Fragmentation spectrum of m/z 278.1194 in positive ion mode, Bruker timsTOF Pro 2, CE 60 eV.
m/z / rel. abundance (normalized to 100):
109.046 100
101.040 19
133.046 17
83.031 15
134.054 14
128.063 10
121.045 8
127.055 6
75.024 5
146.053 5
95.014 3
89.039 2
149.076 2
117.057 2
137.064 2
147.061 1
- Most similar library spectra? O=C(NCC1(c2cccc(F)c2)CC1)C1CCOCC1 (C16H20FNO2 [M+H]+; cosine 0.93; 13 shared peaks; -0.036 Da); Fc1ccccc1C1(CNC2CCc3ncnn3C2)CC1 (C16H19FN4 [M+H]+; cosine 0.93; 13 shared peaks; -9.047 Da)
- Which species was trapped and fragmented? [M+H]+
- MolecularFormula: C15H16FNO3
- MS2 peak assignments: 134.054 C9H7F+, 133.046 C9H6F+, 128.063 C10H8+, 121.045 C8H6F+, 109.046 C7H6F+
- Functional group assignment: carboxylic acid; amide; benzene ring; aryl fluoride
- Write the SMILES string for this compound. O=C(O)C1(C(=O)NCC2(c3ccccc3F)CC2)CC1
